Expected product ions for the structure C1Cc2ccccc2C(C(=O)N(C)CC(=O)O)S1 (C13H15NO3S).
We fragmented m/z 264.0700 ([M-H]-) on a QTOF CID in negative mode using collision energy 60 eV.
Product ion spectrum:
30-100%: [88.040 146.020]
5-30%: [115.054 133.011 143.050]
CCS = 162.4
